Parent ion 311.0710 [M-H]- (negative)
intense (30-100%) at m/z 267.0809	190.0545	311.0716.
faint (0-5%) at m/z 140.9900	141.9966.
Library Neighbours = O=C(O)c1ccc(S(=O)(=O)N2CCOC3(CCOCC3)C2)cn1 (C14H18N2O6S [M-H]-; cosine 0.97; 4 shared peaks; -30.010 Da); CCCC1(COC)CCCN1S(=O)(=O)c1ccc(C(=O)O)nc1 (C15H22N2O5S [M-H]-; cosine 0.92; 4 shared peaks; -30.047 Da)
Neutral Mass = 312.0780
Candidate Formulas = C9H12F4N6S (+0.8 ppm), C13H16N2O5S (+0.9 ppm), C11H18F2N2O2S2 (+1.6 ppm), C16H12F4O2 (+3.0 ppm), C17H8N6O (+7.4 ppm); 69 CHNOPSFCl formulas within 10 ppm
Formula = C13H16N2O5S
Fragments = 267.0809 C12H15N2O3S-; 190.0545 C7H12NO3S-; 140.9900 C5H3NO2S-
Neutral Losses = CO2 (carbon dioxide) to 267.0809
Groups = carboxylic acid, sulfonamide, pyridine, pyrrolidine
Smiles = CC12COCC1CN(S(=O)(=O)c1ccc(C(=O)O)nc1)C2
Instrument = Bruker timsTOF Pro 2
Collision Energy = 20 eV
Ccs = 176.3
